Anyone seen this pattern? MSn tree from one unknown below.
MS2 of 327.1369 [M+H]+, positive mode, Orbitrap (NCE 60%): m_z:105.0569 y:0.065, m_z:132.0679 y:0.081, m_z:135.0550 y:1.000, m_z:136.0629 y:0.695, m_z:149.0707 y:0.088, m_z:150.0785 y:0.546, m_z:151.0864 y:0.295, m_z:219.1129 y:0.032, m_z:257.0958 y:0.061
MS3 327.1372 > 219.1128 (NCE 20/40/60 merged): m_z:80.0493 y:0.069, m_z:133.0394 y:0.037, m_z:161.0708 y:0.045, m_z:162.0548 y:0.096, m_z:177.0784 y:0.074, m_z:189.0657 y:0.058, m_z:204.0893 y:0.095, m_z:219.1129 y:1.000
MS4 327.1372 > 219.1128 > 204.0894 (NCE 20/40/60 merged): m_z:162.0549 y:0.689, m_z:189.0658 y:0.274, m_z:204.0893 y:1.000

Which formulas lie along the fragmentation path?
C15H23N2O4S+ -(C3H8O2S)-> C12H15N2O2+ -(CH3)-> C11H12N2O2+
Q: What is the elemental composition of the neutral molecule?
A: C15H22N2O4S
Q: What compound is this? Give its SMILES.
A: CC(C)S(=O)(=O)Nc1ccc2c(c1)OCC(C)(C)C(=O)N2C
